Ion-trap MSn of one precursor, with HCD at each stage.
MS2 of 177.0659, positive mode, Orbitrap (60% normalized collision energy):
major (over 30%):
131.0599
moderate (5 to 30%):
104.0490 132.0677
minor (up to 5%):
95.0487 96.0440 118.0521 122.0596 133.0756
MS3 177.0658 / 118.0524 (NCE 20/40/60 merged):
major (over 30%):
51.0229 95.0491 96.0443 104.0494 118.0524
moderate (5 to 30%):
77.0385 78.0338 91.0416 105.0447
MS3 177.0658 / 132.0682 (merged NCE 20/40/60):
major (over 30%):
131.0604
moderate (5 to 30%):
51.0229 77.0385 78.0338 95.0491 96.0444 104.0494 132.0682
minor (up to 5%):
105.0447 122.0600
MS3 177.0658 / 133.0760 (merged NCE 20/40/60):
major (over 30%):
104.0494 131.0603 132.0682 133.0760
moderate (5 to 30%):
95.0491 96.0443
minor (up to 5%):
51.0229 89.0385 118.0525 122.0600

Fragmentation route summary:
C9H9N2O2+, minus C2H3O2 gives C7H6N2+
C9H9N2O2+, minus CHO2 gives C8H8N2+
C9H9N2O2+, minus CO2 gives C8H9N2+
Q: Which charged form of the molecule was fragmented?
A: [M+H]+
Q: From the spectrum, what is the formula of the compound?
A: C9H8N2O2
Q: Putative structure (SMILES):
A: O=C(O)Cc1c[nH]c2ncccc12
